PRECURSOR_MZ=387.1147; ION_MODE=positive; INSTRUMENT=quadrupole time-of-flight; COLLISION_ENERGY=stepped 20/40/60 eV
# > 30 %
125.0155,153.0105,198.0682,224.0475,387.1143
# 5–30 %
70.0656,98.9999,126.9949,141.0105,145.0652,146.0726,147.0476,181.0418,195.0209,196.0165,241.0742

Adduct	[M+H]+
Formula	C17H23ClN2O4S
Name	3-(2-chlorophenoxy)-N-{[1-(methanesulfonylmethyl)cyclopropyl]methyl}pyrrolidine-1-carboxamide
Smiles	CS(=O)(=O)CC1(CNC(=O)N2CCC(Oc3ccccc3Cl)C2)CC1
